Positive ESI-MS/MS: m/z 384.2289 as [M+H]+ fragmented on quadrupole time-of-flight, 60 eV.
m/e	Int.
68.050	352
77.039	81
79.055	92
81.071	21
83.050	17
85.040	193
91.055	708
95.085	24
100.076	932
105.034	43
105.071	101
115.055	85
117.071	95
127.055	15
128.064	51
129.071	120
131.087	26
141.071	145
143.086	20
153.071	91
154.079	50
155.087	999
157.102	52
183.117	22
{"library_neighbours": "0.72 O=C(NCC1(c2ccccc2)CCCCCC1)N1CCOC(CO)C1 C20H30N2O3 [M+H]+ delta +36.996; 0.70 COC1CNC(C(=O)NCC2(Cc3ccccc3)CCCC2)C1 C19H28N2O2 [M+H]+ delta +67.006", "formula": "C22H29N3O3", "precursor_ion": "C22H30N3O3+", "smiles": "COC1CC(c2nnc(C)o2)N(C(=O)CC2CCC(c3ccccc3)CC2)C1"}
